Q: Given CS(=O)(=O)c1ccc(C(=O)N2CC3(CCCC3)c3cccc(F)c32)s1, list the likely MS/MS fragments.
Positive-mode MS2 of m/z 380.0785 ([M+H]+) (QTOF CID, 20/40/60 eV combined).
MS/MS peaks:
188.968 100 C6H5O3S2+
380.080 82 C18H19FNO3S2+
97.983 28
126.985 17
69.988 4
125.978 3
68.980 3
148.056 2 C9H7FN+
150.035 2 C8H5FNO+
